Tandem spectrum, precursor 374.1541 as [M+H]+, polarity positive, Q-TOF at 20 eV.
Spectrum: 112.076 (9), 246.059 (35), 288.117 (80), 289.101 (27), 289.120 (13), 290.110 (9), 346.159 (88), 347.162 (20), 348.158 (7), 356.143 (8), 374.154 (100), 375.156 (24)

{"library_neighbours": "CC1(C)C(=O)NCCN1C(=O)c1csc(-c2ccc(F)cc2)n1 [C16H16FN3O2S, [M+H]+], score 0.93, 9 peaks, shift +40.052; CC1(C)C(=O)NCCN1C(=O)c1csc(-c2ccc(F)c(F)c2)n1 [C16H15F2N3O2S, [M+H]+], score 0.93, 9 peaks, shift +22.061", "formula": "C19H23N3O3S", "fragments": "346.159 C18H24N3O2S+, 288.117 C15H18N3OS+, 246.059 C13H12NO2S+", "smiles": "CC(C)Oc1ccc(-c2nc(C(=O)N3CCNC(=O)C3(C)C)cs2)cc1"}
